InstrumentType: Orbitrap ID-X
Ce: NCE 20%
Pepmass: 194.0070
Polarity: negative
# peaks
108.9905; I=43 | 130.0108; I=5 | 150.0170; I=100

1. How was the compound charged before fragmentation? [M-H]-
2. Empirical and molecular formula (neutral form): C6H4F3NO3
3. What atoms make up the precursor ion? C6H3F3NO3-
4. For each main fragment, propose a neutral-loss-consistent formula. 150.0170 C5H3F3NO-, 130.0108 C5H2F2NO-
5. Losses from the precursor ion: CO2 (carbon dioxide) to 150.0170
6. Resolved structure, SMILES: C(=O)(O)c1oc(C)nc1C(F)(F)F
